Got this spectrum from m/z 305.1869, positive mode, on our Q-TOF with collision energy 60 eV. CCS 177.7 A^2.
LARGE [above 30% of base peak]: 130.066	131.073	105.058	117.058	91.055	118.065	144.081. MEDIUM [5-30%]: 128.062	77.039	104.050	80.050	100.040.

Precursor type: [M+H]+. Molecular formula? C17H24N2O3. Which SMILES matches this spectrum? c1(C2CC2)[nH]c(C2CC2)cc1C(=O)N1CC(OC)C(OC)C1.
